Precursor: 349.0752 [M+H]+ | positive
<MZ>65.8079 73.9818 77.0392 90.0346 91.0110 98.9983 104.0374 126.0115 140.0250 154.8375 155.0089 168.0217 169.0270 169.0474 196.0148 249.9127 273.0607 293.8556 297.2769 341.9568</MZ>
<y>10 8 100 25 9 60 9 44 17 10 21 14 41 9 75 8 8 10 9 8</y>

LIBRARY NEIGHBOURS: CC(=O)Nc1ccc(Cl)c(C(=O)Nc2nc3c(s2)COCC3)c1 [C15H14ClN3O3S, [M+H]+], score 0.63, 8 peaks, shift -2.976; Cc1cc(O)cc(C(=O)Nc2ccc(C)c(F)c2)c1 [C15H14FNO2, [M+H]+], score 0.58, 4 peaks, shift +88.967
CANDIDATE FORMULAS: C17H14ClFN2O3 (+0.6 ppm), C10H16N6O4S2 (+1.4 ppm), C12H20ClF3N2S2 (-8.4 ppm); 113 CHNOPSFCl formulas within 10 ppm
FORMULA: C17H14ClFN2O3
SMILES: CC(=O)Nc1ccc(Cl)c(C(=O)N2CCOc3ccc(F)cc32)c1
INSTRUMENT: Bruker timsTOF Pro 2
COLLISION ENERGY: 60 eV
CCS: 189.3
